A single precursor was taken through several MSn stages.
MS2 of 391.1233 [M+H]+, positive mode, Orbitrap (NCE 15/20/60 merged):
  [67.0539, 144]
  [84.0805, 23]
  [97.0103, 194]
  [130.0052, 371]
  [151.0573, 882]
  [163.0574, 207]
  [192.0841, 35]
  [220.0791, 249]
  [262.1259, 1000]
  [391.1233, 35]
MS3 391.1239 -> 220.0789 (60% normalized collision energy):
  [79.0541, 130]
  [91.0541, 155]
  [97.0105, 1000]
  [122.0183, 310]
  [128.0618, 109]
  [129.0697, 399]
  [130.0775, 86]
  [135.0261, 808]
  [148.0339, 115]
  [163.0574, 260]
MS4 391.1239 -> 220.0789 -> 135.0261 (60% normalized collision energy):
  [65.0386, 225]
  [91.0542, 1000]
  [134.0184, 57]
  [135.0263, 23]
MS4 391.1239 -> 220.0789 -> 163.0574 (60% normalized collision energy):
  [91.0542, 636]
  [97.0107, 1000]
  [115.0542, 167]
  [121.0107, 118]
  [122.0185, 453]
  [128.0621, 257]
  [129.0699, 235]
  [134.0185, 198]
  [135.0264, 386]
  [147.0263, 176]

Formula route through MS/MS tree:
C20H24ClN2O2S+ -(C8H10ClNO)-> C12H14NOS+ -(C4H7NO)-> C8H7S+
C20H24ClN2O2S+ -(C8H10ClNO)-> C12H14NOS+ -(C2H3NO)-> C10H11S+
formula: C20H23ClN2O2S
smiles: O=C(N1CCC(Oc2ccncc2Cl)CC1)C1(c2cccs2)CCCC1
